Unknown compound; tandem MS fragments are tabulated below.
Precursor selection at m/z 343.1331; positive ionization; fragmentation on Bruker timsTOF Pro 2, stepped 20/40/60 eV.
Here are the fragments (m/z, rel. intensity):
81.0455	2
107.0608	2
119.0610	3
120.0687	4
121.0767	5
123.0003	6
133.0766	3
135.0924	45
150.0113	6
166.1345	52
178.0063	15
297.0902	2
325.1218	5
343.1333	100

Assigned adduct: [M+H]+. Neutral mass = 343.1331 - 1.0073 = 342.1258 Da.
Taking C18H19ClN4O from the 74 candidates at 10 ppm (+3.2 ppm error, RDBE 11).
Key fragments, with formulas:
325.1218 C18H18ClN4+, loss of water (H2O)
178.0063 C9H5ClNO+, loss of C9H15N3
166.1345 C9H16N3+, loss of C9H4ClNO
150.0113 C8H5ClN+, loss of C10H15N3O
135.0924 C8H11N2+, loss of C10H9ClN2O
133.0766 C8H9N2+, loss of C10H11ClN2O
121.0767 C7H9N2+, loss of C11H11ClN2O
120.0687 C7H8N2+, loss of C11H12ClN2O
119.0610 C7H7N2+, loss of C11H13ClN2O
Pieces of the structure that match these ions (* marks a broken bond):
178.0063 *C(=O)c1cc2ccc(Cl)cc2[nH]1
166.1345 *N(C)CC1CCn2ccnc2C1
150.0113 *c1cc2ccc(Cl)cc2[nH]1
135.0924 *CC1CCn2ccnc2C1
Pretty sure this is c1c(Cl)ccc2cc(C(=O)N(C)CC3CCn4ccnc4C3)[nH]c12 - formula checks out as C18H19ClN4O.
